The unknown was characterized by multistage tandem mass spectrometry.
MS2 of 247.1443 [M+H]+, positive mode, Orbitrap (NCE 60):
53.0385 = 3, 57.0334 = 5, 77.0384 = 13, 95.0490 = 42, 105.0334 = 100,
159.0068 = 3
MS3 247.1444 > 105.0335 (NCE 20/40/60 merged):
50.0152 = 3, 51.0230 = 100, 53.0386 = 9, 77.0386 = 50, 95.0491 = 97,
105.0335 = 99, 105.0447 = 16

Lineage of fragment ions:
C14H19N2O2+ -(C7H14N2O)-> C7H5O+
Chemical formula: C14H18N2O2. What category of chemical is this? Benzoic acids and derivatives. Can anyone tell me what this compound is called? Sunifiram. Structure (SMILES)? CCC(=O)N1CCN(C(=O)c2ccccc2)CC1.
